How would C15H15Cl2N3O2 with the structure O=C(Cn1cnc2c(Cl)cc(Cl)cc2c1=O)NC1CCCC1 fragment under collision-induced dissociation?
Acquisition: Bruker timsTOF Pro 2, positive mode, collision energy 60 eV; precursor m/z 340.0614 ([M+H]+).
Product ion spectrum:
mz = [65.0404,67.0556,84.0824,98.0037,98.0980,108.9846,123.9949,152.9954,159.9711,169.9554,171.9699,172.9668,187.9668,196.9666,197.9526,197.9639,198.9844,199.9666,214.9776]
rel = [3,3,3,2,2,3,2,4,6,6,13,5,11,29,14,11,7,18,100]
ion = ["C5H5+","C5H7+","C5H10N+","","C6H12N+","","","","","","","","","C8H3Cl2N2+","C8H2Cl2NO+","","C8H5Cl2N2+","","C8H5Cl2N2O+"]
CCS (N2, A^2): 180.8
